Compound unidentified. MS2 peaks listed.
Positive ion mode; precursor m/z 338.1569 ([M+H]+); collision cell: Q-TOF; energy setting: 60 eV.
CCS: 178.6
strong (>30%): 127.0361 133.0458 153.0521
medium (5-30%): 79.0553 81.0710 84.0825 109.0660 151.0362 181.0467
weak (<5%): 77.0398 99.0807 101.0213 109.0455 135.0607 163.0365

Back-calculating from [M+H]+, 338.1569 - 1.0073 yields a neutral mass of 337.1496 Da.
Elemental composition C18H21F2NO3 (+2.0 ppm, RDBE 8), picked from 39 formulas within 10 ppm.
Product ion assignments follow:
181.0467 C10H7F2O+, loss of C8H15NO2
153.0521 C9H7F2+, loss of C9H15NO3
151.0362 C9H5F2+, loss of C9H17NO3
127.0361 C7H5F2+, loss of C11H17NO3
84.0825 C5H10N+, loss of C13H12F2O3
81.0710 C6H9+, loss of C12H13F2NO3
The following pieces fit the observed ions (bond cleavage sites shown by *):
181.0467 *C(=O)C1CC1c1cc(F)ccc1F
153.0521 *C1CC1c1cc(F)ccc1F
151.0362 *C1CC1c1cc(F)ccc1F
127.0361 *C(*)c1cc(F)ccc1F
Verdict: COC(=O)CC1(NC(=O)C2CC2c2cc(F)ccc2F)CCCC1 (formula C18H21F2NO3).
Some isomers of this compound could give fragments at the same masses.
